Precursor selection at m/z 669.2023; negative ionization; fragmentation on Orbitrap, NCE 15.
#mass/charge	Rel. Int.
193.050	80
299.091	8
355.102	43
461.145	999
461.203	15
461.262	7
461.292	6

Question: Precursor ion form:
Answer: [M+HCOO]-
Question: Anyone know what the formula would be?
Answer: C29H36O15
Question: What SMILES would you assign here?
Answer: C1(O)C(CO)OC(Oc2ccc(COC(=O)C=Cc3ccc(OC4OC(CO)C(O)C(O)C4O)c(OC)c3)cc2)C(O)C1O
Question: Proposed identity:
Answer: Bletilloside A
